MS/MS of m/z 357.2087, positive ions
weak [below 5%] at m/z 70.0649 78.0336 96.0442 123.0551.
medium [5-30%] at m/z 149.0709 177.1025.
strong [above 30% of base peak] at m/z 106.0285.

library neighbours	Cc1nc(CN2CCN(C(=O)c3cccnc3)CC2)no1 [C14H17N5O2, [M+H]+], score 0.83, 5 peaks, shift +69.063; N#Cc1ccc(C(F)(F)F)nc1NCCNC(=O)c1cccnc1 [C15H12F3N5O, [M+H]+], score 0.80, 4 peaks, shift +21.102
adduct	[M+H]+
neutral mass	356.2012
formula	C20H25FN4O
fragments	177.1025 C10H13N2O+; 149.0709 C8H9N2O+; 106.0285 C6H4NO+; 78.0336 C5H4N+
class	Diazinanes / Piperazines
groups	amide, tertiary amine, aniline nitrogen, benzene ring, pyridine, piperazine, aryl fluoride
name	Niaprazine
smiles	CC(CCN1CCN(c2ccc(F)cc2)CC1)NC(=O)c1cccnc1
instrument	Orbitrap ID-X
collision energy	60% (normalized)
